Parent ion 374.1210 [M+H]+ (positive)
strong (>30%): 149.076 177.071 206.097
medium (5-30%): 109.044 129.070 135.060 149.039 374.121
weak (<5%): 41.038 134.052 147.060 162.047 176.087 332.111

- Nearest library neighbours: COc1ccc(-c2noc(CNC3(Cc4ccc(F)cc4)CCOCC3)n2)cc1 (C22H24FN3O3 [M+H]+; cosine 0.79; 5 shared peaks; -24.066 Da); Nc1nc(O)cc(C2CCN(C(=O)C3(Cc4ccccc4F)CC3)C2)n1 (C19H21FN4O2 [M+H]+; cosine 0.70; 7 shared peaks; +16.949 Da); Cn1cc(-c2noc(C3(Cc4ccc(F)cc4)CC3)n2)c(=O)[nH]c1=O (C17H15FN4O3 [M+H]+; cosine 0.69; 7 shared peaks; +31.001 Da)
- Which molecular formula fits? C20H20FNO3S
- Write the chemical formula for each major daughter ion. 332.111 C18H19FNO2S+, 206.097 C12H13FNO+, 177.071 C11H10FO+, 149.076 C10H10F+, 149.039 C9H6FO+, 135.060 C9H8F+, 129.070 C10H9+, 109.044 C7H6F+
- Losses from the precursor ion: C2H2O (ketene) to 332.111
- Hallmark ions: 109.044 = fluorobenzyl
- What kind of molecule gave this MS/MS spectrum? Organoheterocyclic compounds > Thienopyridines
- Deduced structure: CC(=O)Oc1cc2c(s1)CCN(C(C(=O)C1CC1)c1ccccc1F)C2
- Annotated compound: Prasugrel
- MS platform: Orbitrap ID-X
- Collision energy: merged NCE 20/30/60
